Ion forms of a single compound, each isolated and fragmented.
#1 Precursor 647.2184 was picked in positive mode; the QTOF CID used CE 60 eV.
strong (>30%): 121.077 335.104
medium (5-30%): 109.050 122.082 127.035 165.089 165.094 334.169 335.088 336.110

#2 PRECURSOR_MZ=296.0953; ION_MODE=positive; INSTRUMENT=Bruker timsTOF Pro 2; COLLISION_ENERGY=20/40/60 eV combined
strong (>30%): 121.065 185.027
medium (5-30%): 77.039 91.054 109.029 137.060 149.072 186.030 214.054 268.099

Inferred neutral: 312.1146 from 647.2184 as [2M+Na]+; 312.1146 from 296.0953 as [M+H-NH3]+
FORMULA	C14H20N2O4S
FRAGMENTS	from the [M+H-NH3]+ precursor, 268.099 C13H18NO3S+; 185.027 C8H9O3S+; 121.065 C8H9O+; 91.054 C7H7+; 77.039 C6H5+
SMILES	CCOc1ccc(S(=O)(=O)N2CCC(C(N)=O)CC2)cc1
NAME	1-(4-ethoxybenzenesulfonyl)piperidine-4-carboxamide
